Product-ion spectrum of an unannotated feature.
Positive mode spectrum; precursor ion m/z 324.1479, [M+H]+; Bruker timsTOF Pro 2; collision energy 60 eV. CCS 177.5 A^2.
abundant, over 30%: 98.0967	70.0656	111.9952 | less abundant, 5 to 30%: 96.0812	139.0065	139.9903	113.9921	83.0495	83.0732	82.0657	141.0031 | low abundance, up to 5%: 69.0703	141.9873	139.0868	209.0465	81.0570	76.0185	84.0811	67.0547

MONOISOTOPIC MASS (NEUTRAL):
323.1401
Looking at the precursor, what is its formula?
C16H23ClN3O2+
Fragment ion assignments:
139.9903 C6H3ClNO+; 139.0065 C6H4ClN2+; 111.9952 C5H3ClN+; 98.0967 C6H12N+; 96.0812 C6H10N+; 83.0732 C5H9N+; 83.0495 C5H7O+; 70.0656 C4H8N+
m/z 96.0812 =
C6H10N+
Which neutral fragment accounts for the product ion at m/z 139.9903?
C10H20N2O
Chemical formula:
C16H22ClN3O2
Rings/DBs:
7
Substructure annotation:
amide, tertiary amine, pyridine, piperidine, aryl chloride
Give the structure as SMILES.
O1CCC(CN2CCC(NC(=O)c3cc(Cl)ccn3)CC2)C1
What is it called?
4-chloro-N-{1-[(oxolan-3-yl)methyl]piperidin-4-yl}pyridine-2-carboxamide
